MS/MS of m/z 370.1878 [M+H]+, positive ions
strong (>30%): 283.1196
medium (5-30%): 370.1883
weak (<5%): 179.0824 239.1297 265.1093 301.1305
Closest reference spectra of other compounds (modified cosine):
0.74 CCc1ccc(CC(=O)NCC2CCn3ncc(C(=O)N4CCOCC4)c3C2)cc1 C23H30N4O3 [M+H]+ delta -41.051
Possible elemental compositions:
C19H23N5O3 (+1.2 ppm), C16H27ClF3N3O (+2.8 ppm), C18H27NO7 (+4.8 ppm), C16H27N5O3S (-8.0 ppm); 52 CHNOPSFCl formulas within 10 ppm
Neutral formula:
C19H23N5O3
Which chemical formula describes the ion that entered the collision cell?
C19H24N5O3+
MS2 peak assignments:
283.1196 C15H15N4O2+, 179.0824 C9H11N2O2+
Losses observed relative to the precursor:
C4H9NO (morpholine) to 283.1196
Structure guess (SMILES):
O=C(NCC1CCn2ncc(C(=O)N3CCOCC3)c2C1)c1ccccn1
Which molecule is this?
N-{[3-(morpholine-4-carbonyl)-4H,5H,6H,7H-pyrazolo[1,5-a]pyridin-5-yl]methyl}pyridine-2-carboxamide
Instrument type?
Bruker timsTOF Pro 2
CE:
20 eV
CCS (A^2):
185.7
